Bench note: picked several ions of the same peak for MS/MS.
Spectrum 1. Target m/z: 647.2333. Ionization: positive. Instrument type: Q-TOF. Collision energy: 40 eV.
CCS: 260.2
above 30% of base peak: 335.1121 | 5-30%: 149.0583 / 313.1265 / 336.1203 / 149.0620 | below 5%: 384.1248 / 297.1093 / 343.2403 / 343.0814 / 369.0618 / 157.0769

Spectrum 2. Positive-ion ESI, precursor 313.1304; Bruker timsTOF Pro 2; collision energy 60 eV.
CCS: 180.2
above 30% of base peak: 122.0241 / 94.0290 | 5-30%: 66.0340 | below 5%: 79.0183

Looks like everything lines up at 312.1220 from 647.2333 as [2M+Na]+; 312.1231 from 313.1304 as [M+H]+ neutral.
{"formula": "C16H16N4O3", "fragments": "from the [2M+Na]+ precursor, 335.1121 C16H16N4NaO3+", "smiles": "CCOc1ccc(C(=O)Nc2cc(-c3ccco3)nn2C)cn1"}
